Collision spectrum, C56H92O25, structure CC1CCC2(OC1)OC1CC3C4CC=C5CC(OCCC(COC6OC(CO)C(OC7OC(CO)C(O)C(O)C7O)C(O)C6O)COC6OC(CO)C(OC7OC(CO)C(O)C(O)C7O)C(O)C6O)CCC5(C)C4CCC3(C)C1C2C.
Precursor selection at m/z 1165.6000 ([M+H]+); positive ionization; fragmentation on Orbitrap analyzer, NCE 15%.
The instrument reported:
```
#1 397.3113 <999> (C27H41O2+)
#2 121.0858 <798> (C5H13O3+)
#3 103.0750 <330>
#4 283.1399 <281> (C11H23O8+)
```
